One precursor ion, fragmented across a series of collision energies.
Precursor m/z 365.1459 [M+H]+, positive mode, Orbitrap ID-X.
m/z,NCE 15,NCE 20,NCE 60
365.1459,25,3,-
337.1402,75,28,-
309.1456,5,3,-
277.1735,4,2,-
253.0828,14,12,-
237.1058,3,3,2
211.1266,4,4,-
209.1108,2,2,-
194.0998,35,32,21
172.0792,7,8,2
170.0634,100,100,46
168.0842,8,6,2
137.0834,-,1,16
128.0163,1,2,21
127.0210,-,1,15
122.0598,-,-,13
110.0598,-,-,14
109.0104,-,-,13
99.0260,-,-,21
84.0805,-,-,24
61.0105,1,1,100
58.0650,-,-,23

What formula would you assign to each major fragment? 194.0998 C11H16NS+, 137.0834 C8H11NO+, 122.0598 C7H8NO+, 110.0598 C6H8NO+, 109.0104 C6H5S+, 99.0260 C5H7S+, 84.0805 C5H10N+, 58.0650 C3H8N+. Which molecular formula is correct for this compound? C17H24N4OS2. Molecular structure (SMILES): CCCc1nnsc1C(=O)NCCN1CCC(c2cccs2)CC1.
